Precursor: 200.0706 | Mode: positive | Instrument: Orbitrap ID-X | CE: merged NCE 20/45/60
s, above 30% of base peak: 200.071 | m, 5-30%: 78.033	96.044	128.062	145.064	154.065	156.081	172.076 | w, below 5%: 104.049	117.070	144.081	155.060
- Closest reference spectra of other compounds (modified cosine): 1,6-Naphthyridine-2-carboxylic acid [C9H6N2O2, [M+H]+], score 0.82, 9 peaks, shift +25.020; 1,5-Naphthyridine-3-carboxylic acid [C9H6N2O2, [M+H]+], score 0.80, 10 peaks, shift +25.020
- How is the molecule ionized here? [M+H]+
- Formulas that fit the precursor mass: C12H9NO2 (0.0 ppm), C4H11ClFN5O (-1.5 ppm), C5H9N7S (-3.5 ppm), C7H12F3NS (-4.7 ppm); 6 CHNOPSFCl formulas within 5 ppm
- So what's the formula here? C12H9NO2
- Proposed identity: 3-Phenylisonicotinic acid
- Assigned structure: O=C(O)c1ccncc1-c1ccccc1
